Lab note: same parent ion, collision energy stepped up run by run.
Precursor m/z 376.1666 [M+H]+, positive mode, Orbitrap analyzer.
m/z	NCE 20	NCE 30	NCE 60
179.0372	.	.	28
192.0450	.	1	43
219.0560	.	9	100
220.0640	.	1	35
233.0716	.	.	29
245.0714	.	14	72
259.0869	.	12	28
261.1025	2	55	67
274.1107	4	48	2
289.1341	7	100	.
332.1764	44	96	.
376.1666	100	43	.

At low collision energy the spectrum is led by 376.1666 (C19H23FN3O4+); at high energy, 219.0560 (C11H8FN2O2+) takes over.
{"formula": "C19H22FN3O4", "smiles": "COc1c(N2CCNC(C)C2)c(F)cc2c(=O)c(C(=O)O)cn(C3CC3)c12", "name": "Gatifloxacin"}
